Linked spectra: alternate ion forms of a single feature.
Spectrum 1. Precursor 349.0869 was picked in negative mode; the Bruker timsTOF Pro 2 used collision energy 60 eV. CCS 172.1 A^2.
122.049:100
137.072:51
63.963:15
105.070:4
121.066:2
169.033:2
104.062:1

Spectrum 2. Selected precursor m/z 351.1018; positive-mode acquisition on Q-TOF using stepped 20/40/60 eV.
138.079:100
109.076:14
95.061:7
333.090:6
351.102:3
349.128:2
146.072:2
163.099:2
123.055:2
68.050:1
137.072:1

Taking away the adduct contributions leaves 350.0942 from 349.0869 as [M-H]-; 350.0945 from 351.1018 as [M+H]+.
1. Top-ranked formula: C16H18N2O5S
2. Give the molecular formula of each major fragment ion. from the [M-H]- precursor, 137.072 C7H9N2O-, 122.049 C6H6N2O-, 105.070 C8H9-, 63.963 O2S-
3. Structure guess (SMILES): Cc1cc(S(=O)(=O)Nc2c(C)ccn(C)c2=O)cc(C(=O)O)c1C
